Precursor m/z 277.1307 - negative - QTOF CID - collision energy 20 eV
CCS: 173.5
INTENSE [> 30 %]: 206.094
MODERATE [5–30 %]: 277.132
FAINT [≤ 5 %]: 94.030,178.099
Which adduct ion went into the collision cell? [M-H]-. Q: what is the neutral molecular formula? C13H18N4O3. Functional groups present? amide; urea; pyridine; piperazine. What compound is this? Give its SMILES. CCNC(=O)N1CCN(C(=O)c2cc[nH]c(=O)c2)CC1.
